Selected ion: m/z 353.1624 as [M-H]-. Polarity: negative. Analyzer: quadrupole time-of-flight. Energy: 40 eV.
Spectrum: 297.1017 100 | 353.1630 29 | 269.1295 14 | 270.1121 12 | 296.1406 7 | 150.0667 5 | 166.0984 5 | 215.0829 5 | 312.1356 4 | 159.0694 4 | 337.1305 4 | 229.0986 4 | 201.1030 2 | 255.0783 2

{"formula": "C19H22N4O3", "smiles": "Cc1noc(C2CCN(C(=O)c3ccc(NC(=O)C4CC4)cc3)CC2)n1"}
